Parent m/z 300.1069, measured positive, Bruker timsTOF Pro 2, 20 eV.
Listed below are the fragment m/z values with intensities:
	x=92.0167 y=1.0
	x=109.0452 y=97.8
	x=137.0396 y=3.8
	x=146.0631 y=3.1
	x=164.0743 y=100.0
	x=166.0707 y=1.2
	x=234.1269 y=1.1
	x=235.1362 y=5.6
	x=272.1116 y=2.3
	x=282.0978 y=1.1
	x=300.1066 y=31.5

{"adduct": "[M+H]+", "formula": "C14H18FNO3S", "smiles": "CC1(C)CN(C(=O)Cc2ccccc2F)CCS1(=O)=O"}
